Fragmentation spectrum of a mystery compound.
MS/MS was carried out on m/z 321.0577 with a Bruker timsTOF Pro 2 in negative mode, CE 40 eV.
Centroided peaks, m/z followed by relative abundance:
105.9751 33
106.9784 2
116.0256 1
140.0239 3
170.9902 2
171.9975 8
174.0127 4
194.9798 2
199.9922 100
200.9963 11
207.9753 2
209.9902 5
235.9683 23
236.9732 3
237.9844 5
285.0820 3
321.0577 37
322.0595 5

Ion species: [M-H]-. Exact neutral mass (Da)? 322.0655. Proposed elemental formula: C14H15ClN4OS. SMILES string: C1CCCCN1C(=O)Nc1cnc(-c2ccc(Cl)s2)nc1.
